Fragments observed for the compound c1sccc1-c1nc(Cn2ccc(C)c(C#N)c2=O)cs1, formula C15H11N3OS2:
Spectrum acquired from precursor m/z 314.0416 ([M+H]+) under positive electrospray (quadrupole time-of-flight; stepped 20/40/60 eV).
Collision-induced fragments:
70.996:10
110.006:11
152.983:2
179.994:100
314.042:6
